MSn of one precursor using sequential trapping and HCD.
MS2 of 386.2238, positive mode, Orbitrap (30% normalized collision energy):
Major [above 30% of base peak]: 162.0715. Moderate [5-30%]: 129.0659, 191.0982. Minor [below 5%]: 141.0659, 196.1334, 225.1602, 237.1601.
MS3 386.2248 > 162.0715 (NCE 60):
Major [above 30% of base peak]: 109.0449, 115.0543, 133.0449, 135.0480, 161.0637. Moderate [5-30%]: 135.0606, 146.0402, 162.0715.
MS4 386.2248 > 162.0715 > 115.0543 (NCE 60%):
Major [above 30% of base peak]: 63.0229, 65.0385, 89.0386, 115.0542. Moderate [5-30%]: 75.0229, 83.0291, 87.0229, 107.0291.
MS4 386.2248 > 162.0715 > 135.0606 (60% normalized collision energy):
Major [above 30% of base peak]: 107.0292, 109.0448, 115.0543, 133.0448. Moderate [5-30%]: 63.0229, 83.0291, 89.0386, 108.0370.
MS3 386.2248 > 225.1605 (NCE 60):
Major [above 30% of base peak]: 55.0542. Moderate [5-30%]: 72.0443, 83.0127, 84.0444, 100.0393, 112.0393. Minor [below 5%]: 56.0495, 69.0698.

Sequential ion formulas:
C22H29FN3O2+ -(C12H20N2O2)-> C10H9FN+ -(CH2FN)-> C9H7+
C22H29FN3O2+ -(C12H20N2O2)-> C10H9FN+ -(CHN)-> C9H8F+
C22H29FN3O2+ -(C10H8FN)-> C12H21N2O2+
Which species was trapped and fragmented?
[M+H]+
What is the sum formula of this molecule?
C22H28FN3O2
Can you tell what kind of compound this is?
Organoheterocyclic compounds > Indoles and derivatives > Indoles
Annotated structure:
O=C(NC1CCCCCC1)C1CC(=O)N(CCc2c[nH]c3ccc(F)cc23)C1
Compound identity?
N-cycloheptyl-1-[2-(5-fluoro-1H-indol-3-yl)ethyl]-5-oxopyrrolidine-3-carboxamide
